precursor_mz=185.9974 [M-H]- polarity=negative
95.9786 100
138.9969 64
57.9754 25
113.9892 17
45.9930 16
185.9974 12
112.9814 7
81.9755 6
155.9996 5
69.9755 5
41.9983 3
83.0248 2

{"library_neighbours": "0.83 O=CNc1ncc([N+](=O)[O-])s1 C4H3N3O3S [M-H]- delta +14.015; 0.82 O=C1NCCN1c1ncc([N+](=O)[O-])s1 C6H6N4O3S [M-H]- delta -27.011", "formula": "C5H5N3O3S", "fragments": "138.9969 C5H3N2OS-; 113.9892 C3H2N2OS-; 112.9814 C3HN2OS-; 95.9786 C3N2S-; 45.9930 NO2-", "rdbe": "5", "smiles": "CC(=O)Nc1ncc([N+](=O)[O-])s1", "name": "Nithiamide", "instrument": "Orbitrap ID-X, MSn scans merged into one pseudo-MS2", "collision_energy": "stepped or merged NCE 20/30/40/60"}
